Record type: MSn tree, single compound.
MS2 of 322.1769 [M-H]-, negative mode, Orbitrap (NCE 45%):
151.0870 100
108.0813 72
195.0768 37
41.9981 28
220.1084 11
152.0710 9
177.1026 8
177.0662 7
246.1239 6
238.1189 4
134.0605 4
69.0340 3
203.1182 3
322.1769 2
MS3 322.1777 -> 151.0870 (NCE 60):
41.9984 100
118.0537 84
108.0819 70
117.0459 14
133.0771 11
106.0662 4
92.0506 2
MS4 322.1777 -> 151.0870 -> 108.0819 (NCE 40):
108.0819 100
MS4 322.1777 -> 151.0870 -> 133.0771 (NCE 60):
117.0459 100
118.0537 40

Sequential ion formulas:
C16H24N3O4- -(C8H13NO3)-> C8H11N2O- -(CHNO)-> C7H10N-
C16H24N3O4- -(C8H13NO3)-> C8H11N2O- -(H2O)-> C8H9N2-
formula	C16H25N3O4
smiles	CCc1c(C(=O)N2CCOCC2CCOC)[nH]c(C)c1C(N)=O
